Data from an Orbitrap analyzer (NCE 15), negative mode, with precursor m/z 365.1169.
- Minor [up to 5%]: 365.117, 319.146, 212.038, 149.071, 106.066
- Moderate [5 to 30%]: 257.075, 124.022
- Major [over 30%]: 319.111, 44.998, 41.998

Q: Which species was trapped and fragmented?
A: [M+HCOO]-
Q: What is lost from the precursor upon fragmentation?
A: CH2O2 (formic acid from the adduct) to 319.111
Q: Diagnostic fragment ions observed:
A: 41.998 = cyanate
Q: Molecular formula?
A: C16H20N2O3S
Q: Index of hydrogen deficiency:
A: 8
Q: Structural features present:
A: alcohol; urea; benzene ring; thiophene
Q: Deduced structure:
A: Cc1ccccc1NC(=O)NCC(OCCO)c1cccs1
